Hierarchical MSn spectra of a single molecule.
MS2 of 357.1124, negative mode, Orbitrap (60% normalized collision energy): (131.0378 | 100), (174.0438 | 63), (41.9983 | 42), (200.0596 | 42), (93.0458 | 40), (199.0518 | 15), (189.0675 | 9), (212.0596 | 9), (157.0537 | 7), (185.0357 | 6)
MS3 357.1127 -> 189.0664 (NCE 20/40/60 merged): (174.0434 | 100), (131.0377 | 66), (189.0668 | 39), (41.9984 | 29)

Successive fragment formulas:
C18H18ClN4O2- -(C8H9ClN2)-> C10H9N2O2-
Adduct: [M+Cl]-
What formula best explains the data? C18H18N4O2
Proposed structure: c1ccnc(N2CC(NC(=O)c3cc4ccc(OC)cc4[nH]3)C2)c1
